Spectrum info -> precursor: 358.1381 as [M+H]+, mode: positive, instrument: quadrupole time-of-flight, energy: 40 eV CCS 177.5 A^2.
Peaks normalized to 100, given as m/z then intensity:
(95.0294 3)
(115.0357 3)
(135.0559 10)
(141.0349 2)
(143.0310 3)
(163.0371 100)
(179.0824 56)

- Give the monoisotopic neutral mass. 357.1300
- State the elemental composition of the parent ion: C16H19F3N3O3+
- MS2 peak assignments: 163.0371 C7H6F3O+; 115.0357 C6H5F2+
- formula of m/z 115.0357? C6H5F2+
- Which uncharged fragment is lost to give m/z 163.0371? C9H13N3O2
- Proposed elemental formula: C16H18F3N3O3
- Number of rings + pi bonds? 8
- Which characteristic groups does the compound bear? amide; furan; pyrazole; trifluoromethyl
- Annotation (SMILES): Cc1occ(C(F)(F)F)c1CNC(=O)c1n[nH]c2c1CC(C)OC2C
